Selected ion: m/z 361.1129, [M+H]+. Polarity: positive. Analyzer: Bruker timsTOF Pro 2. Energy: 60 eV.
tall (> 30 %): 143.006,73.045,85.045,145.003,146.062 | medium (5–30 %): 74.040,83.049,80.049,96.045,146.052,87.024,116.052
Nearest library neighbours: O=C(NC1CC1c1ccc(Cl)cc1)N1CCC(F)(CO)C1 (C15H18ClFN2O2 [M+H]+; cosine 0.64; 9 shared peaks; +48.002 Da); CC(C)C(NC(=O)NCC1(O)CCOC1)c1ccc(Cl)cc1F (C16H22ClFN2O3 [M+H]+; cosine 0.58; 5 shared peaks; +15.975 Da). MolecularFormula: C16H19ClF2N2O3. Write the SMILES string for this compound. O=C(NC1CCOC1c1ccc(Cl)c(F)c1)N1CCC(F)(CO)C1.
